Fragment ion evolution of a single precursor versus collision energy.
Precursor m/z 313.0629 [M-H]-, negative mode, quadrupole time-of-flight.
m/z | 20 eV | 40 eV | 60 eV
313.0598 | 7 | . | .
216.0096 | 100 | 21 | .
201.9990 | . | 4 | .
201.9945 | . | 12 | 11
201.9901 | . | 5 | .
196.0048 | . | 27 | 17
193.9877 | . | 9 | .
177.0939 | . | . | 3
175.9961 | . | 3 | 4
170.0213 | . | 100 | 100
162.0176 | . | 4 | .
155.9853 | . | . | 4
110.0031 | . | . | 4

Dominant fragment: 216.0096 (C9H5F3NS-) at low energy, 170.0213 (C8H3F3N-) at high energy.
Q: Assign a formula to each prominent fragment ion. 216.0096 C9H5F3NS-, 201.9945 C8H3F3NS-, 170.0213 C8H3F3N-
Chemical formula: C14H13F3N2OS
Resolved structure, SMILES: N#Cc1ccc(SCC(=O)NCC2CC2)cc1C(F)(F)F
